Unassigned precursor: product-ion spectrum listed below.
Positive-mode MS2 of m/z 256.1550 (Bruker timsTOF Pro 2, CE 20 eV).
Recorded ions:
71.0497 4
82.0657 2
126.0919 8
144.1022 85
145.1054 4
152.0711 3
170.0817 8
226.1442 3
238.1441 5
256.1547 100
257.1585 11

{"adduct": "[M+H]+", "formula": "C13H21NO4", "smiles": "O=C(O)CC1CCN(C(=O)CC2CCCO2)CC1", "name": "2-{1-[2-(oxolan-2-yl)acetyl]piperidin-4-yl}acetic acid"}
